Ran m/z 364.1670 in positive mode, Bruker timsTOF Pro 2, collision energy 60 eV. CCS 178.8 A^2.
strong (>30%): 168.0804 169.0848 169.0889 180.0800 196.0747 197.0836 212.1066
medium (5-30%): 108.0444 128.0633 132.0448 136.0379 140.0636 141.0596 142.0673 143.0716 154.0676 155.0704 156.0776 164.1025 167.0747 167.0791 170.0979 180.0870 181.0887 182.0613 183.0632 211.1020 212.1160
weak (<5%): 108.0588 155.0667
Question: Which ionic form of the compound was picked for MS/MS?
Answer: [M+H]+
Question: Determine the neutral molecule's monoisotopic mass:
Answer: 363.1583
Question: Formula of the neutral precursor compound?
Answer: C21H21N3O3
Question: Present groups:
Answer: amide, methoxy, benzene ring, pyridine, indole
Question: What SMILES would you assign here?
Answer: COc1ccc2[nH]cc(C3=CCN(C(=O)c4ccc(C)[nH]c4=O)CC3)c2c1
